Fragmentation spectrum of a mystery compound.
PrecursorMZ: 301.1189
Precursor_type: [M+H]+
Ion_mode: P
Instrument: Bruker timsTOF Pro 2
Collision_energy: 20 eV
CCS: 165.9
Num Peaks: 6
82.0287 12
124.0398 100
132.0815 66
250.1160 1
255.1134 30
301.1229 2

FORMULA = C16H16N2O4
SMILES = Cc1noc(C)c1C(=O)N1CCc2ccccc2C1C(=O)O
